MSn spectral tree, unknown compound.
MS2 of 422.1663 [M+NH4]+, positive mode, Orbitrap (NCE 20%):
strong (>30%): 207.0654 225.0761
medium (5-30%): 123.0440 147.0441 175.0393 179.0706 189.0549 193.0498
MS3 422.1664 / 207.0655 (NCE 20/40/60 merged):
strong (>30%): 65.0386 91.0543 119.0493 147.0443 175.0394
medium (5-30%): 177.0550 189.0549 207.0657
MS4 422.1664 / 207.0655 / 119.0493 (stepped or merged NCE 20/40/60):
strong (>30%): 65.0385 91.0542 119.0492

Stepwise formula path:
C17H28NO11+, minus C6H17NO7 gives C11H11O4+, minus C3H4O3 gives C8H7O+
Formula	C17H24O11
Smiles	COC(=O)C1=COC(OC2OC(CO)C(O)C(O)C2O)C2C(CO)=CC(O)C12
Name	Deacetylasperulosidic acid methyl ester
Reported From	Gardenia jasminoides, Mussaenda pubescens, Rothmannia macrophylla, among others
